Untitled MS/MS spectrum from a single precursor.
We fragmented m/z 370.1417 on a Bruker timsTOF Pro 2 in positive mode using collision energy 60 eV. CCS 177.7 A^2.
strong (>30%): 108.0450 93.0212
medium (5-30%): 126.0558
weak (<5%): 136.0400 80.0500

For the [M+H]+ case the neutral comes to 370.1417 - 1.0073 = 369.1344 Da.
Elemental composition C16H23N3O5S (-3.8 ppm, RDBE 7), picked from 89 formulas within 10 ppm.
Assigned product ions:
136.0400 C7H6NO2+, loss of C9H18N2O3S
108.0450 C6H6NO+, loss of C10H18N2O4S
93.0212 C5H3NO+, loss of C11H21N2O4S
Which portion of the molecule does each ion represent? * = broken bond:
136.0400 *C(=O)c1cccc(OC)n1
108.0450 *c1cccc(OC)n1
93.0212 *Oc1cccc(*)n1
ID: COc1cccc(C(=O)N2CCCC(S(=O)(=O)N3CCOCC3)C2)n1  FORMULA: C16H23N3O5S
Be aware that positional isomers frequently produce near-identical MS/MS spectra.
